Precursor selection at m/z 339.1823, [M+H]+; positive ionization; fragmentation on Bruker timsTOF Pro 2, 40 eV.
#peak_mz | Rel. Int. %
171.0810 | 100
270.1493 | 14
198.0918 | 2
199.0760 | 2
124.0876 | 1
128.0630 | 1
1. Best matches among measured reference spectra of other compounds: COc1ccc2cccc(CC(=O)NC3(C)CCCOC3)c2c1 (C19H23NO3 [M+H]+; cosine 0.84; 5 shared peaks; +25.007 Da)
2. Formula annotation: C19H22N4O2
3. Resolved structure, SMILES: COc1ccc2cccc(CC(=O)NC(C)CCn3cncn3)c2c1
4. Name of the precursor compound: 2-(7-methoxynaphthalen-1-yl)-N-[4-(1H-1,2,4-triazol-1-yl)butan-2-yl]acetamide
